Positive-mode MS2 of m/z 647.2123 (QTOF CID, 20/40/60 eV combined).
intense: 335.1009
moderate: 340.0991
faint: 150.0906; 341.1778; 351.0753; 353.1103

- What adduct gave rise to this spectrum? [2M+Na]+
- Formula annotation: C17H16N2O4
- Best-matching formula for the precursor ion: C34H32N4NaO8+
- Tentative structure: CCOc1cccc(C(=O)Nc2ccc3c(c2)oc(=O)n3C)c1
